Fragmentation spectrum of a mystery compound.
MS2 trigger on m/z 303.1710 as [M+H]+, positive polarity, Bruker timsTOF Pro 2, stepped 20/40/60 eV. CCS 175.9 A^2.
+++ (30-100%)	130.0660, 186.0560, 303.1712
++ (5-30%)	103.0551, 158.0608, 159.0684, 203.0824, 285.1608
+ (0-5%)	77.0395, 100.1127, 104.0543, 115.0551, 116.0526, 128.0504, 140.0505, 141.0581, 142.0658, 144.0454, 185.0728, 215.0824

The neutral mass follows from [M+H]+ as 303.1710 - 1.0073 = 302.1637 Da.
Tolerance 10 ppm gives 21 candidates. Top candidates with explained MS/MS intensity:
C8H24FN6O3P +1.9 ppm, 85%
C17H22N2O3 +2.3 ppm, 99%
C10H19FN8O2 +7.4 ppm, 50%
best_formula=C17H22N2O3 ppm_error=+2.3 rdbe=8
Sub-formulas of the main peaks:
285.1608 C17H21N2O2+, loss of water (H2O)
186.0560 C11H8NO2+, loss of C6H15NO
159.0684 C10H9NO+, loss of C7H14NO2
158.0608 C10H8NO+, loss of C7H15NO2
130.0660 C9H8N+, loss of C8H15NO3
The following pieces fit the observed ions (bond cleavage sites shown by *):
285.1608 *C(C)(CNC(=O)c1c(C)c(=O)[nH]c2ccccc12)C(C)C
186.0560 *C(=O)c1c(C)c(=O)[nH]c2ccccc12
159.0684 *c1c(C)c(=O)[nH]c2ccccc12
158.0608 *c1c(C)c(=O)[nH]c2ccccc12
Assigned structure Cc1c(C(=O)NCC(C)(O)C(C)C)c2ccccc2[nH]c1=O; molecular formula C17H22N2O3.
Why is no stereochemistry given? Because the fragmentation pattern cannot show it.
